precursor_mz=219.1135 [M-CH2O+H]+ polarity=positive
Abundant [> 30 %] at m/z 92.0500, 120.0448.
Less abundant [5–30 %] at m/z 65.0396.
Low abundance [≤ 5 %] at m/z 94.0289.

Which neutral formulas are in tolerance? C10H17FN2O4 (-1.8 ppm), C13H16N2O3 (+2.8 ppm), C11H18F2N2S (+3.7 ppm), C12H21ClO3 (-4.6 ppm), C7H17N6O2P (+7.0 ppm); 11 CHNOPSFCl formulas within 10 ppm. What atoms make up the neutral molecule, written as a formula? C13H16N2O3. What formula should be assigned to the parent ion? C12H15N2O2+. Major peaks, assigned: 120.0448 C7H6NO+, 92.0500 C6H6N+, 65.0396 C5H5+. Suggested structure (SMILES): CC1NC(=O)N(Cc2cccc(O)c2)C(=O)C1C. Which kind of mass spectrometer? Bruker timsTOF Pro 2. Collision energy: 60 eV. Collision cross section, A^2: 179.9.
